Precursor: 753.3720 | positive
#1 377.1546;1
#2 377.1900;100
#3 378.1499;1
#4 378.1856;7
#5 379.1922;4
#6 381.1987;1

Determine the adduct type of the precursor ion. [2M+H]+. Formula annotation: C20H28N2O3S. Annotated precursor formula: C40H57N4O6S2+. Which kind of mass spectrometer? Bruker timsTOF Pro 2. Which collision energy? 20 eV. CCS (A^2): 271.0.
